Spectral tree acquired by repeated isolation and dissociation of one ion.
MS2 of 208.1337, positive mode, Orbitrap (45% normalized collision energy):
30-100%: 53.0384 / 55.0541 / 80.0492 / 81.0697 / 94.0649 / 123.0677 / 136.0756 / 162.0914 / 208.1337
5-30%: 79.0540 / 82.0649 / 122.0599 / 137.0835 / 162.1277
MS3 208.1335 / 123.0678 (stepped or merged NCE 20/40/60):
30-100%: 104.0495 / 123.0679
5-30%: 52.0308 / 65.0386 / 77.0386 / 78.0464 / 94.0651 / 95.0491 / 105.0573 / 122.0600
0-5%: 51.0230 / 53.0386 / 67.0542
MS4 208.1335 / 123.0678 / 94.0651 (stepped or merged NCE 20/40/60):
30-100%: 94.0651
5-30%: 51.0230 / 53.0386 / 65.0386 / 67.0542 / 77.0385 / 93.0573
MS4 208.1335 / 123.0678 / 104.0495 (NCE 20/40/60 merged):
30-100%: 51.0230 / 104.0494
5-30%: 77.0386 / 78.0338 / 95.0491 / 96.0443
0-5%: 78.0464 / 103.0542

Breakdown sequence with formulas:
C12H18NO2+, minus C5H9O gives C7H9NO+, minus CHO gives C6H8N+
C12H18NO2+, minus C5H9O gives C7H9NO+, minus H3O gives C7H6N+
Adduct: [M+H]+
Formula: C12H17NO2
Class: Organoheterocyclic compounds > Pyridines and derivatives > Hydropyridines
Name: Ciclopirox
Smiles: Cc1cc(C2CCCCC2)n(O)c(=O)c1
